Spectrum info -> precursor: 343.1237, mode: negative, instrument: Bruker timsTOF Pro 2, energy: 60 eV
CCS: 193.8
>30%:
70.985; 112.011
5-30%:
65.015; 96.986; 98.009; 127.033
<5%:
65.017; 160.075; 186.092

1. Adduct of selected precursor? [M-H]-
2. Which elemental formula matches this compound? C17H20N4O2S
3. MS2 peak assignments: 127.033 C5H7N2S-; 112.011 C4H4N2S-; 98.009 C4H4NS-
4. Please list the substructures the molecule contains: amide; lactam; benzene ring
5. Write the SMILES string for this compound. Cc1nsc(NC)c1C(=O)NCc1ccc(N2CCCC2=O)cc1
